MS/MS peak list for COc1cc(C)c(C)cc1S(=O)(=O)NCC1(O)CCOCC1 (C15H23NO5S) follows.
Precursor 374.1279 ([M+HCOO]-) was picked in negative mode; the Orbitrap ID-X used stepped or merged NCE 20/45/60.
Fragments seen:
> 122.0244[0.02]
> 135.0687[0.13]
> 182.0278[0.02]
> 199.0430[0.06]
> 214.0540[0.77]
> 239.0587[0.03]
> 328.1223[1.00]
